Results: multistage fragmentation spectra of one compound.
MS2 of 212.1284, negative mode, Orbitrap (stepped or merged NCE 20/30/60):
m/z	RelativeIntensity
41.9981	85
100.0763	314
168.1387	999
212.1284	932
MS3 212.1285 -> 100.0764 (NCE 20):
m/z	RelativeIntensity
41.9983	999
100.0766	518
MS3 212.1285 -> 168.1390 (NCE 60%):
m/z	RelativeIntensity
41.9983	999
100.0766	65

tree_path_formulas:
C11H18NO3- -(C6H8O2)-> C5H10NO-
C11H18NO3- -(CO2)-> C10H18NO-
ADDUCT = [M-H]-
FORMULA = C11H19NO3
SMILES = CC(C)(C)C(=O)N1CCCC(C(=O)O)C1
